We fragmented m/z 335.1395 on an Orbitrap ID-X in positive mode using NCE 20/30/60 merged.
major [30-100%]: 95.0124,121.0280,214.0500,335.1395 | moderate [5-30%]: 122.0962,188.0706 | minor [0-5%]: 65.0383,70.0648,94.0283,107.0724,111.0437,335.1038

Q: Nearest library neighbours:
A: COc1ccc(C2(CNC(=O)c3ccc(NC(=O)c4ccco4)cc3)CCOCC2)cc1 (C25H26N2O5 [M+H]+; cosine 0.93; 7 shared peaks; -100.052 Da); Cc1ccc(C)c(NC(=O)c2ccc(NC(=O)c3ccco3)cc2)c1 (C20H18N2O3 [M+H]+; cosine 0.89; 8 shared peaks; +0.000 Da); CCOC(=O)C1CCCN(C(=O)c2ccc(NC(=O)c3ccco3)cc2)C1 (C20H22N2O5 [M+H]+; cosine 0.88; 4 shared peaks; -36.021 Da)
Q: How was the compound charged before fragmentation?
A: [M+H]+
Q: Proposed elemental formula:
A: C20H18N2O3
Q: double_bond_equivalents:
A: 13
Q: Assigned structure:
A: Cc1cc(C)cc(NC(=O)c2ccc(NC(=O)c3ccco3)cc2)c1
